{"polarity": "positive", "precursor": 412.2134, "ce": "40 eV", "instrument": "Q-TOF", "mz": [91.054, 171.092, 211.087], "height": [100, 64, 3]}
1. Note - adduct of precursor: [M+H]+
2. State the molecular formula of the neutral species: C25H25N5O
3. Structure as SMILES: CN(Cc1cnn(Cc2ccccc2)c1)C(=O)c1cc(C2CC2)nn1-c1ccccc1
